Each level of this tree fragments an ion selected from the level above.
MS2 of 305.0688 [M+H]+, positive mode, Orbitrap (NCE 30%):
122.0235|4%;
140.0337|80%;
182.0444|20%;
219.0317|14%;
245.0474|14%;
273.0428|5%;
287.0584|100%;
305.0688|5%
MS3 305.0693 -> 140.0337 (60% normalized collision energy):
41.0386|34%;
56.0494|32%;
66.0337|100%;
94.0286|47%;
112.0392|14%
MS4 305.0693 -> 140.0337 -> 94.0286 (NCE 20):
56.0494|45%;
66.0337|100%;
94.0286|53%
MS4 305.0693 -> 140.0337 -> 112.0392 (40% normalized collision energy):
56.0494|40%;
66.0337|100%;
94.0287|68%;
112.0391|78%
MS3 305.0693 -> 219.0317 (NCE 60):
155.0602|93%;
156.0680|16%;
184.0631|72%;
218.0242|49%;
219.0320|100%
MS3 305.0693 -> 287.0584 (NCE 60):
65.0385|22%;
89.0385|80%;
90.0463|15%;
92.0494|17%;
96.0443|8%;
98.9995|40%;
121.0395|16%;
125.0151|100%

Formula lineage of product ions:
C15H14ClN2O3+ -(H2O)-> C15H12ClN2O2+
- Give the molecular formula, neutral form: C15H13ClN2O3
- Enter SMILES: COC(=O)c1cccc(C(=O)Nc2ccc(C)c(Cl)c2)n1
